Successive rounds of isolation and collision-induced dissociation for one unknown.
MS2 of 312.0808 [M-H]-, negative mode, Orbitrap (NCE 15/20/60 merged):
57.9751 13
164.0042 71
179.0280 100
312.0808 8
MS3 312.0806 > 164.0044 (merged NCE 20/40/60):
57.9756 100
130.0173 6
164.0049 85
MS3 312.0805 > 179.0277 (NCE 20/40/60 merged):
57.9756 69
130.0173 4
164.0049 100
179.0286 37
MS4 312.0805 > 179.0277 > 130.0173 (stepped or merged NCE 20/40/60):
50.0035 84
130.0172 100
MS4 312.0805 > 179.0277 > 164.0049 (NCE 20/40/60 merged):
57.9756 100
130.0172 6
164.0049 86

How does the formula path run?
C16H14N3O2S- -(C9H10NO)-> C7H4N2OS-
C16H14N3O2S- -(C8H7NO)-> C8H7N2OS- -(CH3)-> C7H4N2OS-
So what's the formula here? C16H15N3O2S. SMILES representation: COc1ccc2nc(NC(=O)Nc3cccc(C)c3)sc2c1.
